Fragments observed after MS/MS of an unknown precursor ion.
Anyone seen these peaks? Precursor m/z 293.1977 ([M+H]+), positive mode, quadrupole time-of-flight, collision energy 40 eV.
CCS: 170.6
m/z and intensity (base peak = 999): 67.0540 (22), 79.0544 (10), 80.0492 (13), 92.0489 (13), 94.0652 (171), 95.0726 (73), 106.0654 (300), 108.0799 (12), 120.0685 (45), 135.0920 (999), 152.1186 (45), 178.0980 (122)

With [M+H]+ as the ion type, we get M = 293.1977 - 1.0073 = 292.1904.
Tolerance 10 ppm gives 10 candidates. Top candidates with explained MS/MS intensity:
C8H24N10S -0.6 ppm, 19%
C15H24N4O2 +1.7 ppm, 100%
C13H29N2O3P -4.0 ppm, 14%
C8H21FN10O +7.0 ppm, 28%
The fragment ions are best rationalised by C15H24N4O2 (delta +1.7 ppm, RDBE 6).
Consistent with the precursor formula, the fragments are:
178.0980 C9H12N3O+, loss of C6H13NO
152.1186 C8H14N3+, loss of C7H11NO2
135.0920 C8H11N2+, loss of C7H14N2O2
120.0685 C7H8N2+, loss of C8H17N2O2
106.0654 C7H8N+, loss of C8H17N3O2
95.0726 C6H9N+, loss of C9H16N3O2
94.0652 C6H8N+, loss of C9H17N3O2
Matched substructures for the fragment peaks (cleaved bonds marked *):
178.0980 *C(=O)NCc1cccc(N(C)C)n1
152.1186 *NCc1cccc(N(C)C)n1
135.0920 *Cc1cccc(N(C)C)n1
120.0685 *c1cccc(N(C)C)n1
Answer: C15H24N4O2, COCC(NC(=O)NCc1cccc(N(C)C)n1)C1CC1
